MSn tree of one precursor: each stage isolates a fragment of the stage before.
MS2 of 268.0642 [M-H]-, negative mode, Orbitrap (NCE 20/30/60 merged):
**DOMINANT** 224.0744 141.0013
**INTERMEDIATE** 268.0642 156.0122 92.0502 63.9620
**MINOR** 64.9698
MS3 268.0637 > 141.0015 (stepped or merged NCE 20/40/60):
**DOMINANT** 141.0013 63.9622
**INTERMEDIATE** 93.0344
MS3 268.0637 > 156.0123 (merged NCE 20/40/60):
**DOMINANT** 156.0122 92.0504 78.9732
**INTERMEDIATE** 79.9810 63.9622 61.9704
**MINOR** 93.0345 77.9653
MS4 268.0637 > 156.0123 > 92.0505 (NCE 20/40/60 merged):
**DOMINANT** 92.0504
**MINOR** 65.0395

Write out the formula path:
C12H14NO4S- -(C6H9NO2)-> C6H5O2S-
C12H14NO4S- -(C6H8O2)-> C6H6NO2S- -(O2S)-> C6H6N-
Give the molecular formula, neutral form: C12H15NO4S
What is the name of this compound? 1-(phenylsulfonyl)piperidine-3-carboxylic acid
Propose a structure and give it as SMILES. c1cccc(S(=O)(=O)N2CCCC(C(=O)O)C2)c1
